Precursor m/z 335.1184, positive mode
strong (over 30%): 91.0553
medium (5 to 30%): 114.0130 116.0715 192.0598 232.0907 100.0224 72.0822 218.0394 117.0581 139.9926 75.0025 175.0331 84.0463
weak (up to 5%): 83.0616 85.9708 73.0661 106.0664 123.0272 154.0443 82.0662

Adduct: [M+H]+
exact_mass_neutral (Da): 334.1100
Best-fit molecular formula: C15H18N4O3S
Major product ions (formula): 232.0907 C12H14N3S+, 218.0394 C10H8N3OS+, 192.0598 C9H10N3S+, 139.9926 C4H2N3OS+, 116.0715 C5H10NO2+, 114.0130 C3H4N3S+, 91.0553 C7H7+, 72.0822 C4H10N+
double_bond_equivalents: 9
Annotation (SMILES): COC(=O)NC(C)(C)C(=O)Nc1nnc(Cc2ccccc2)s1
Chemical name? methyl N-{1-[(5-benzyl-1,3,4-thiadiazol-2-yl)carbamoyl]-1-methylethyl}carbamate
Instrument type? Bruker timsTOF Pro 2
Collision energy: 60 eV
CCS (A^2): 180.2
